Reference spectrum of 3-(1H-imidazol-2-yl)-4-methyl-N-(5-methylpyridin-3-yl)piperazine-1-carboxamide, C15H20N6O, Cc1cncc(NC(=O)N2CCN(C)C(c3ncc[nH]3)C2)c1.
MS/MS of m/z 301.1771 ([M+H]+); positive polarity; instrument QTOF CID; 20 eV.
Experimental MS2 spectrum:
99.0924:423[C5H11N2+] 135.0559:836[C7H7N2O+] 167.1297:999[C8H15N4+] 233.1401:27[C12H17N4O+] 301.1771:31[C15H21N6O+]
CCS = 171.4
